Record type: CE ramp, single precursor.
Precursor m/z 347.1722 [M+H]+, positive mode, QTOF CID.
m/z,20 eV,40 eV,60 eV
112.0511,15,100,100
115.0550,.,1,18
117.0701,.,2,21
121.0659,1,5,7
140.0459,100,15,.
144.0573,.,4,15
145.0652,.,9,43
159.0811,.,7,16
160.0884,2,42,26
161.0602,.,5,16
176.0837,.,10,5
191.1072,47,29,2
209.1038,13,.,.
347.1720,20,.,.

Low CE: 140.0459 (C5H6N3O2+) most intense. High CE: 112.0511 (C4H6N3O+) most intense.
Q: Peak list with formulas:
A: 209.1038 C9H13N4O2+, 191.1072 C12H15O2+, 161.0602 C10H9O2+, 159.0811 C11H11O+, 145.0652 C10H9O+, 140.0459 C5H6N3O2+, 117.0701 C9H9+, 115.0550 C9H7+
Q: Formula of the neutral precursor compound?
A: C17H22N4O4
Q: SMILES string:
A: C(=O)(Cn1cnn(C)c1=O)N1CCCC1c1ccc(OC)c(OC)c1
